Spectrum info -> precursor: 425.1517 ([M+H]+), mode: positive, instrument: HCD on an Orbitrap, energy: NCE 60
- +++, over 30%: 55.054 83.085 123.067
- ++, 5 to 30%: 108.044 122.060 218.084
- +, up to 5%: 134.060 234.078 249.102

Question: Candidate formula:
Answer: C23H24N2O4S
Question: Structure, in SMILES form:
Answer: COc1ccc(N(C(=O)C2CCCCC2)S(=O)(=O)c2cccc3cccnc23)cc1
